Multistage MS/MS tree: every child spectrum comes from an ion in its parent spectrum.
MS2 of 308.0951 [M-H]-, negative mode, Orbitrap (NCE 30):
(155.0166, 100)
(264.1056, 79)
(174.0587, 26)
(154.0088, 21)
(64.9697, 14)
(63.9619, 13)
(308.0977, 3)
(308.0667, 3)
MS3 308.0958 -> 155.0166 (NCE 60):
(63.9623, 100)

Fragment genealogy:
C15H18NO4S- -(C8H11NO2)-> C7H7O2S-
{"formula": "C15H19NO4S", "smiles": "CC1=CC(C)CN(S(=O)(=O)c2ccc(C(=O)O)c(C)c2)C1"}
